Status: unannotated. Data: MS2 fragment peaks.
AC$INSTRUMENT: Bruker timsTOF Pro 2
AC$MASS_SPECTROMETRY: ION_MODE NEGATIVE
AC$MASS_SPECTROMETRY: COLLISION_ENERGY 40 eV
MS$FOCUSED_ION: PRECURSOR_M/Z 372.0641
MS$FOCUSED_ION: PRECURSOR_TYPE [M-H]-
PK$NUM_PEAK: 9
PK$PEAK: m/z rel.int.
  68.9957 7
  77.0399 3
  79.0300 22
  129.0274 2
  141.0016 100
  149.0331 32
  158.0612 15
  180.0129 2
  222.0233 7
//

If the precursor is [M-H]-, then M = 372.0641 + 1.0073 = 373.0714 Da.
Accurate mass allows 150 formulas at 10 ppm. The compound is C15H14F3N3O3S (+1.6 ppm, 9 rings plus double bonds).
Explaining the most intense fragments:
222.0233 C10H8NO3S-, loss of C5H5F3N2
158.0612 C10H8NO-, loss of C5H5F3N2O2S
149.0331 C5H4F3N2-, loss of C10H9NO3S
141.0016 C6H5O2S-, loss of C9H8F3N3O
79.0300 C4H3N2-, loss of C11H10F3NO3S
68.9957 CF3-, loss of C14H13N3O3S
These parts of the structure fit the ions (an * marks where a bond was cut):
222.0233 *C(=O)NC1CCS(=O)(=O)c2ccccc21
149.0331 *c1cc(C(F)(F)F)nn1C
141.0016 *c1ccccc1S(*)(=O)=O
79.0300 *c1cc(*)n(C)n1
In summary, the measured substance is Cn1nc(C(F)(F)F)cc1C(=O)NC1CCS(=O)(=O)c2ccccc21, of composition C15H14F3N3O3S.
